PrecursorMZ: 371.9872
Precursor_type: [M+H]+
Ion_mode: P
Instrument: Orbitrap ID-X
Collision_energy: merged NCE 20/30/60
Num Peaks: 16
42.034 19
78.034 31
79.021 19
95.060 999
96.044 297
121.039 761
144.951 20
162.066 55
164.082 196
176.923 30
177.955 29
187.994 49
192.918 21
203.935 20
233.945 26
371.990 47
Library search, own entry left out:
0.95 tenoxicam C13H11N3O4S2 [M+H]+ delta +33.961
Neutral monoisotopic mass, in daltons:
370.9801
Give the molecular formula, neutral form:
C13H10ClN3O4S2
Determine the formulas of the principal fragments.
187.994 C7H7ClNOS+, 176.923 C5H2ClOS2+, 164.082 C8H10N3O+, 162.066 C8H8N3O+, 121.039 C6H5N2O+, 95.060 C5H7N2+, 78.034 C5H4N+
Calculate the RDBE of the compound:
10
